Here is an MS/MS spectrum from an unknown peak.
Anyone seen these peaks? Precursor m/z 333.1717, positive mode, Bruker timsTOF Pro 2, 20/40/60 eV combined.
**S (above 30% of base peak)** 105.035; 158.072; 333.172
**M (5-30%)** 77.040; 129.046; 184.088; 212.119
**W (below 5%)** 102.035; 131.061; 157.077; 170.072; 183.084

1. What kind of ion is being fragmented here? [M+H]+
2. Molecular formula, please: C20H20N4O
3. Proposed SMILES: O=C(NC1CCN(c2cnc3ccccc3n2)CC1)c1ccccc1
4. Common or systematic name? N-[1-(quinoxalin-2-yl)piperidin-4-yl]benzamide
